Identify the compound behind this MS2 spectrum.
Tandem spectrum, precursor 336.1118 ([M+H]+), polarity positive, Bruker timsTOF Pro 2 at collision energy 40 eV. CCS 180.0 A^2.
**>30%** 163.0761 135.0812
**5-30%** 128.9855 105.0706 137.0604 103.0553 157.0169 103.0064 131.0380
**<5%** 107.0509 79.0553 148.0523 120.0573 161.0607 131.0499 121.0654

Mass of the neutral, [M+H]+ basis: 336.1118 - 1.0073 = 335.1045 Da
Accurate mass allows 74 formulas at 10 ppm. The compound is C16H18ClN3O3 (+2.5 ppm, 9 rings plus double bonds).
Proposed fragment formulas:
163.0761 C10H11O2+, loss of C6H8ClN3O
137.0604 C8H9O2+, loss of C8H10ClN3O
135.0812 C9H11O+, loss of C7H8ClN3O2
128.9855 C4H2ClN2O+, loss of C12H17NO2
105.0706 C8H9+, loss of C8H10ClN3O3
Substructures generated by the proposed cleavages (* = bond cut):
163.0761 *C1COc2cc(OC)ccc2C1
135.0812 *c1ccc2c(c1)OCC(*)C2
128.9855 *C(=O)c1c(Cl)cnn1*
Identified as CCn1ncc(Cl)c1C(=O)NC1COc2cc(OC)ccc2C1 (molecular formula C16H18ClN3O3).
